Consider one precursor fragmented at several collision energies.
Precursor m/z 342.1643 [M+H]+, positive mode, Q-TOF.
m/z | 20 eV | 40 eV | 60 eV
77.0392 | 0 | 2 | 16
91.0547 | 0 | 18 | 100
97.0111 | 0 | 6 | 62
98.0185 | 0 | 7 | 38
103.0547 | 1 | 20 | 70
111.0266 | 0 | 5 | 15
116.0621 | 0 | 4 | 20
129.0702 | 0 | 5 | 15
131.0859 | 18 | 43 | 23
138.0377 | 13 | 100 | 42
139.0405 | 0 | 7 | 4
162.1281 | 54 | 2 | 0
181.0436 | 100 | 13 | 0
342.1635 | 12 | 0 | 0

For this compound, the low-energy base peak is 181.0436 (C8H9N2OS+) and the high-energy base peak is 91.0547 (C7H7+).
formula: C19H23N3OS
smiles: CN(CC1(c2ccccc2)CC1)C(=O)NCc1nc(C2CC2)cs1
name: 1-[(4-cyclopropyl-1,3-thiazol-2-yl)methyl]-3-methyl-3-[(1-phenylcyclopropyl)methyl]urea
